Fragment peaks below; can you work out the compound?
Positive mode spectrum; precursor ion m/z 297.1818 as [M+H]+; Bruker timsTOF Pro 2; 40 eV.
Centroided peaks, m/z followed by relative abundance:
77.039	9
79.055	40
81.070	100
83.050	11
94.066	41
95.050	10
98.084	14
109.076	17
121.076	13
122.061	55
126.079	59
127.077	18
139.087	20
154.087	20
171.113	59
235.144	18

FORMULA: C15H24N2O4
SMILES: COCC1(c2noc(C3CCCOCC3)n2)CCOCC1
